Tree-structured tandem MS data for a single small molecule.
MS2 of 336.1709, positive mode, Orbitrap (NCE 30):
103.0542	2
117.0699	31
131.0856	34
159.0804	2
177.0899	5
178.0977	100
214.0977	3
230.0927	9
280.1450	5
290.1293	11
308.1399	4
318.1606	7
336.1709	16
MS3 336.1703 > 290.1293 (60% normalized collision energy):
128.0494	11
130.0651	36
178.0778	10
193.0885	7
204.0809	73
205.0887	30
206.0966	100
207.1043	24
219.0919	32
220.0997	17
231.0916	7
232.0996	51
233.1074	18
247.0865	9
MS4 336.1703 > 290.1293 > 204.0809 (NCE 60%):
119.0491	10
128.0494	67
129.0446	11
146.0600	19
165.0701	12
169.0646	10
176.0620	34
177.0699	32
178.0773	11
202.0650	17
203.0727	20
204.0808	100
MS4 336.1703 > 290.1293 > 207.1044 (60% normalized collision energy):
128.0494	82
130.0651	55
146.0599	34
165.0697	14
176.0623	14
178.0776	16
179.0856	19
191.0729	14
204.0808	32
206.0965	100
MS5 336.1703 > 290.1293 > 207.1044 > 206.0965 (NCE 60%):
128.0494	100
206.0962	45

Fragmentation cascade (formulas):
C20H22N3O2+ -(C2H6O)-> C18H16N3O+ -(C3H6N2O)-> C15H10N+
C20H22N3O2+ -(C2H6O)-> C18H16N3O+ -(C3H3N2O)-> C15H13N+ -(H)-> C15H12N+
1. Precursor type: [M+H]+
2. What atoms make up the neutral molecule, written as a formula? C20H21N3O2
3. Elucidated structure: O=C1NCCN1c1cccc(NC(=O)C2(c3ccccc3)CCC2)c1
